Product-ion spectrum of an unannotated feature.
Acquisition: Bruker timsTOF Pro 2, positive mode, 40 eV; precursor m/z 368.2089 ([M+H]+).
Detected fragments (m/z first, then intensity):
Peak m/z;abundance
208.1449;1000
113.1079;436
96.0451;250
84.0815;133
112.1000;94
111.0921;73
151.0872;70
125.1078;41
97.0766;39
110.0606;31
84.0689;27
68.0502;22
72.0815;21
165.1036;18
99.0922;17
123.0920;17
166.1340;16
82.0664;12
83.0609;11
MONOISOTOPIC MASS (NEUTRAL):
367.2008
Parent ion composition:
C20H26N5O2+
List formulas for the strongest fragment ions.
208.1449 C11H18N3O+, 113.1079 C6H13N2+, 96.0451 C5H6NO+
m/z 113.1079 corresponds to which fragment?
C6H13N2+
Which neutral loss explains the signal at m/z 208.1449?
C9H8N2O
Molecular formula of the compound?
C20H25N5O2
IHD?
11
Which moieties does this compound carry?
tertiary amine; benzene ring; piperazine
Give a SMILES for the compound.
Cc1ccc(-c2noc(C(C)N3CCN(Cc4cnoc4C)CC3)n2)cc1
Chemical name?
1-[(5-methyl-1,2-oxazol-4-yl)methyl]-4-{1-[3-(4-methylphenyl)-1,2,4-oxadiazol-5-yl]ethyl}piperazine
